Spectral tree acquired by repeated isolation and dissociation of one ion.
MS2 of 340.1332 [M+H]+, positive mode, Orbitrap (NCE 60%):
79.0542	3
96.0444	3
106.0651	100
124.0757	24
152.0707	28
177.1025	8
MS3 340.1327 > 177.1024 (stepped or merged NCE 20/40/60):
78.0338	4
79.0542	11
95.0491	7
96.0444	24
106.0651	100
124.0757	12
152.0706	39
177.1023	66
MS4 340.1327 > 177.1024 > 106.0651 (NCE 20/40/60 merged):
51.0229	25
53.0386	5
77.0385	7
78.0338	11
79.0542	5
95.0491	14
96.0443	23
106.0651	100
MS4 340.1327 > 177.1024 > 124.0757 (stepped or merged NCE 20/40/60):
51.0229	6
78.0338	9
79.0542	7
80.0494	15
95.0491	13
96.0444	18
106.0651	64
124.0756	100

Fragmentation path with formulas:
C15H22N3O4S+ -(C5H9NO3S)-> C10H13N2O+ -(C3H5NO)-> C7H8N+
C15H22N3O4S+ -(C5H9NO3S)-> C10H13N2O+ -(C3H3N)-> C7H10NO+
Deduce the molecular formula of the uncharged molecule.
C15H21N3O4S
Write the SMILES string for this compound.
CCc1cccnc1C(=O)NC(C)C(=O)N1CCS(=O)(=O)CC1
